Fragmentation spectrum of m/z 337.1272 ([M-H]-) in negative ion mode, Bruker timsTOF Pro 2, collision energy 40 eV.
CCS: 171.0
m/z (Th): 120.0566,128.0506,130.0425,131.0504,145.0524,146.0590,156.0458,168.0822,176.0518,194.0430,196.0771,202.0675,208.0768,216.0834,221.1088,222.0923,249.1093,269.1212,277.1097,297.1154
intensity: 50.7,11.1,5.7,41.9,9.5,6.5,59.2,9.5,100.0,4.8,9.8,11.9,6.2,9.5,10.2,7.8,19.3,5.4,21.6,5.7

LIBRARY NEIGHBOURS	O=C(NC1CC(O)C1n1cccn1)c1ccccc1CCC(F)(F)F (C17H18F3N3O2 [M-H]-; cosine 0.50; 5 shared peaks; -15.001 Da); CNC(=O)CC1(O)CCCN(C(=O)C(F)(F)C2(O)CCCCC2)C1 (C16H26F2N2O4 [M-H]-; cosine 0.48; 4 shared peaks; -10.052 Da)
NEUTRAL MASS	338.1354
CANDIDATE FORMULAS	C16H17F3N4O (-2.9 ppm), C13H21ClF2N4O2 (+7.0 ppm), C12H21F2N4O3P (+7.5 ppm), C15H22ClF3N2O (-8.3 ppm); 61 CHNOPSFCl formulas within 10 ppm
FORMULA	C16H17F3N4O
PRECURSOR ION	C16H16F3N4O-
SMILES	Cc1cccc(C(NC(=O)C2CCc3[nH]nnc3C2)C(F)(F)F)c1
